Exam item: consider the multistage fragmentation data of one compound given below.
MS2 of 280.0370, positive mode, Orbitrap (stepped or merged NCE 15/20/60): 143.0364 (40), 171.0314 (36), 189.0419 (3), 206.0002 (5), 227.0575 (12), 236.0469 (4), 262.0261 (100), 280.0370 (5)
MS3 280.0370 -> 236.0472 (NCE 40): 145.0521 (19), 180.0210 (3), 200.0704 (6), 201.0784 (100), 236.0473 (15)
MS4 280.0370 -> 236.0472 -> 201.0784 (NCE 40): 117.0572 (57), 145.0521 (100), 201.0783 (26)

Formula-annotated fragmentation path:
C13H11ClNO4+ -(CO2)-> C12H11ClNO2+ -(Cl)-> C12H11NO2+
{"adduct": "[M+H]+", "formula": "C13H10ClNO4", "smiles": "O=C(O)c1c[nH]cc1-c1cc(Cl)c2c(c1)OCCO2"}
